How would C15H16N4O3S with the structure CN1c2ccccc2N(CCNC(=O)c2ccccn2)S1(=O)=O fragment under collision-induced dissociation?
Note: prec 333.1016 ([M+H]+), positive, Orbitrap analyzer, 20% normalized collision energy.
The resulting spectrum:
(119.0598 4)
(123.0547 3)
(133.0755 31)
(137.0704 3)
(140.0258 4)
(146.0834 3)
(147.0912 100)
(149.0704 6)
(152.0702 6)
(251.1290 3)
(252.1131 4)
(333.1015 21)
